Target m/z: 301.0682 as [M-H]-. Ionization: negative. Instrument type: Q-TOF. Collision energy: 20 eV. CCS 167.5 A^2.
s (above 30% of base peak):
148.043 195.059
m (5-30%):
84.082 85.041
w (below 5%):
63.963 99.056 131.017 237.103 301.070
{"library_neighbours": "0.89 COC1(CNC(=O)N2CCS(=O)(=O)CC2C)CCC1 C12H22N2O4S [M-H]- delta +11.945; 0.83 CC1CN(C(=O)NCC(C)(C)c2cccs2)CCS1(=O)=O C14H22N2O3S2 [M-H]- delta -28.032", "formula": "C12H18N2O3S2", "precursor_ion": "C12H17N2O3S2-", "fragments": "195.059 C9H11N2OS-, 148.043 C5H10NO2S-, 131.017 C5H7O2S-, 85.041 C3H5N2O-, 84.082 C5H10N-", "smiles": "C(CNC(=O)N1CCS(=O)(=O)CC1C)c1cccs1"}
